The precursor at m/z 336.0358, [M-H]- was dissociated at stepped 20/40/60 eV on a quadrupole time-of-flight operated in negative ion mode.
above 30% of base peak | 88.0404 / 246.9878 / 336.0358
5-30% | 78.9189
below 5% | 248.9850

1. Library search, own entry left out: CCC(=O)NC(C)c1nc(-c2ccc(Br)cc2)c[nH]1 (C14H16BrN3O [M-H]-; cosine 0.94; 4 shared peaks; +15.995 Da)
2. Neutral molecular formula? C14H16BrN3O2
3. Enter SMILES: COCC(=O)NC(C)c1nc(-c2ccc(Br)cc2)c[nH]1
4. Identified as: N-{1-[4-(4-bromophenyl)-1H-imidazol-2-yl]ethyl}-2-methoxyacetamide
